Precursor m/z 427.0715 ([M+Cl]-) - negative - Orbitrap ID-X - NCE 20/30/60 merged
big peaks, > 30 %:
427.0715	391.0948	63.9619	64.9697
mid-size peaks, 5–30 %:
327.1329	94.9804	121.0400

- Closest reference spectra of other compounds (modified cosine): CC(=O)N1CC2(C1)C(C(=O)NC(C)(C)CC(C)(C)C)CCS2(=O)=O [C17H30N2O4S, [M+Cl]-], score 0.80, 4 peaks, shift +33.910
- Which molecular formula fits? C16H19F3N2O4S
- Fragmentation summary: 391.0948 C16H18F3N2O4S-; 64.9697 HO2S-; 63.9619 O2S-
- Structure, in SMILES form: S1(=O)(=O)CCC2(CC1)CC2C(=O)NCc1ccc(OCC(F)(F)F)nc1
